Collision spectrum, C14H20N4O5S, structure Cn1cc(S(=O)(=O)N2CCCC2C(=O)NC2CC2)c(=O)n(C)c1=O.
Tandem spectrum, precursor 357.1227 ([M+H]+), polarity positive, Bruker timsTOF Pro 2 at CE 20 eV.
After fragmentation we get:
strong (>30%): 272.0703 [C10H14N3O4S+]
medium (5-30%): 274.0683 357.1226 [C14H21N4O5S+] 171.0226
weak (<5%): 187.0172 [C6H7N2O3S+] 208.1083
Ion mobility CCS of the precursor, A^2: 179.2
